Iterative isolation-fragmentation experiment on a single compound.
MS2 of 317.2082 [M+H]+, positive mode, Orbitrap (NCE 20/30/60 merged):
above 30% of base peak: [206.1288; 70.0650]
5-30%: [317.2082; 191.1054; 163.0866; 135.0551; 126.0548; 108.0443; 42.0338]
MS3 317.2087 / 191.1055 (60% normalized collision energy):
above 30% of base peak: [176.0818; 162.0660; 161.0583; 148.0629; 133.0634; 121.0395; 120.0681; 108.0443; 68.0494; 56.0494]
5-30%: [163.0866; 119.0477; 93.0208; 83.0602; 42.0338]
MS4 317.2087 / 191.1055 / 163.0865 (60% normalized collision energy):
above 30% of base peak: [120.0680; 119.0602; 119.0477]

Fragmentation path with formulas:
C16H25N6O+, minus C6H12N3 gives C10H13N3O+, minus CH2N gives C9H11N2O+
1. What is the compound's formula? C16H24N6O
2. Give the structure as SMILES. CCn1c(C)nnc1CN1CCN(c2cncc(OC)c2)CC1
3. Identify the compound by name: 1-[(4-ethyl-5-methyl-4H-1,2,4-triazol-3-yl)methyl]-4-(5-methoxypyridin-3-yl)piperazine
